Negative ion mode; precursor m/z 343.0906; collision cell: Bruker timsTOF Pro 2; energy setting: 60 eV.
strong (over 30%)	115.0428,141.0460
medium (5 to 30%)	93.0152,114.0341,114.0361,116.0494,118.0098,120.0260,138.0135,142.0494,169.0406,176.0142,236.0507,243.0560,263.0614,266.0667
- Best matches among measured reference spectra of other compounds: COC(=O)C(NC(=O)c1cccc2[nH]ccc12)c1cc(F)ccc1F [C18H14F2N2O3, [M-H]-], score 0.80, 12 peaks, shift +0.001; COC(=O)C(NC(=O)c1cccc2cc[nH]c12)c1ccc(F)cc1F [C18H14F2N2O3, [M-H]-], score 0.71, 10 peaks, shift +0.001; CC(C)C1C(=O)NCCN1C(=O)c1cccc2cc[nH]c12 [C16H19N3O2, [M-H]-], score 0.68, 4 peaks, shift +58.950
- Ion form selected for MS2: [M-H]-
- Formula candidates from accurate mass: C13H12N8O4 (-0.8 ppm), C18H14F2N2O3 (+1.8 ppm), C11H19F3N4OS2 (+7.7 ppm); 93 CHNOPSFCl formulas within 10 ppm
- Composition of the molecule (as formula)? C18H14F2N2O3
- Major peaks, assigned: 263.0614 C16H8FN2O-, 243.0560 C16H7N2O-, 169.0406 C10H5N2O-, 141.0460 C9H5N2-, 120.0260 C7H3FN-, 118.0098 C7HFN-, 115.0428 C8H5N-, 114.0341 C8H4N-
- Resolved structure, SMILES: c1c[nH]c2cccc(C(=O)NC(C(=O)OC)c3ccc(F)cc3F)c12
- Compound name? methyl 2-(2,4-difluorophenyl)-2-[(1H-indol-4-yl)formamido]acetate
